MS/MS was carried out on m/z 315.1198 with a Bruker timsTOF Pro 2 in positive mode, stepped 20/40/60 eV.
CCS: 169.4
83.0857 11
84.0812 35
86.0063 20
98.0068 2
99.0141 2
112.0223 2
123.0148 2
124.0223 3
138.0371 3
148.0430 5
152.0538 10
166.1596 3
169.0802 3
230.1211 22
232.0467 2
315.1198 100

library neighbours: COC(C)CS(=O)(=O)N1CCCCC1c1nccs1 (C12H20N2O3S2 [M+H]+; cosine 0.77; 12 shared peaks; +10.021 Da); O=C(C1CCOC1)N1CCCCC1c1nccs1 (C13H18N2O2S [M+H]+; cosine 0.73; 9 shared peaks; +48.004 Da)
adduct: [M+H]+
candidate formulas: C14H19F5S (-0.8 ppm), C14H22N2O2S2 (+0.8 ppm), C13H24ClFO3S (+2.1 ppm), C8H20Cl2N8O (-3.8 ppm); 53 CHNOPSFCl formulas within 10 ppm
formula: C14H22N2O2S2
diagnostic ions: 84.0812 = tetrahydropyridinium (piperidine type)
smiles: O=S(=O)(CC1CCCC1)N1CCCCC1c1nccs1
